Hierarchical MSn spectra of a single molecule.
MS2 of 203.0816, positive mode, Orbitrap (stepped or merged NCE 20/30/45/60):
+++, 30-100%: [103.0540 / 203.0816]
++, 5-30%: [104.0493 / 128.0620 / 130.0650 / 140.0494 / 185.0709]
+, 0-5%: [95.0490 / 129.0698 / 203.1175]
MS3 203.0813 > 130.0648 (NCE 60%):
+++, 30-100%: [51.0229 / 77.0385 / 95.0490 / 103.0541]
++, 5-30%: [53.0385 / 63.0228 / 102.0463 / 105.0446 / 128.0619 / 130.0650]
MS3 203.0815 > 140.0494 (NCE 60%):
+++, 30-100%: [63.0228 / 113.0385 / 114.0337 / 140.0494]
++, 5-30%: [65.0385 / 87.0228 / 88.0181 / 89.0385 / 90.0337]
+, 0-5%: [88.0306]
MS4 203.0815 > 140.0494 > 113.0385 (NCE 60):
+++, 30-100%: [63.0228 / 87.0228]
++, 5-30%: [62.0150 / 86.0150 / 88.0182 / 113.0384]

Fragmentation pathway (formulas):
C11H11N2O2+ -(CH5NO2)-> C10H6N+ -(CHN)-> C9H5+
{"adduct": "[M+H]+", "formula": "C11H10N2O2", "smiles": "Cc1c(-c2ccccc2)n[nH]c1C(=O)O"}
